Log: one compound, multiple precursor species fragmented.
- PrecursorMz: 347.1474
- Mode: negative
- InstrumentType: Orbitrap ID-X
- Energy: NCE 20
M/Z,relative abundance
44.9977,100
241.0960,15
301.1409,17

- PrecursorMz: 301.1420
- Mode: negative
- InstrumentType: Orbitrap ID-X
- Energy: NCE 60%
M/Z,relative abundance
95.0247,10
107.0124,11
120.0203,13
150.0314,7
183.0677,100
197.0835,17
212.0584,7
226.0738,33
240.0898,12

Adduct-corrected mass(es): 302.1492 from 347.1474 as [M+HCOO]-; 302.1493 from 301.1420 as [M-H]-.
Q: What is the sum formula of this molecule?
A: C14H18N6O2
Q: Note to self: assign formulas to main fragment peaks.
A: from the [M-H]- precursor, 240.0898 C12H10N5O-; 226.0738 C11H8N5O-; 212.0584 C10H6N5O-; 120.0203 C5H2N3O-
Q: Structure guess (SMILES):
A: CCn1nccc1CN(CCO)c1ncnc2onc(C)c12
